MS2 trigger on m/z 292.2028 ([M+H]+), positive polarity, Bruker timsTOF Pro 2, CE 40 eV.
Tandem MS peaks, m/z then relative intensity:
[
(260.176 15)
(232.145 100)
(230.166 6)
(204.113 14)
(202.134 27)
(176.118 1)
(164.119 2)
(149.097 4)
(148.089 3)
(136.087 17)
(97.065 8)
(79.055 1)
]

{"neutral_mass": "291.1947", "precursor_ion": "C16H26N3O2+", "fragments": "260.176 C15H22N3O+, 232.145 C13H18N3O+, 204.113 C11H14N3O+, 202.134 C12H16N3+, 136.087 C7H10N3+", "neutral_losses": "CH4O (methanol) to 260.176", "formula": "C16H25N3O2", "rdbe": "6", "groups": "methoxy, aniline nitrogen, pyrimidine", "smiles": "COC1(CNc2cc(C)nc(C3CCC3)n2)CCOCC1"}
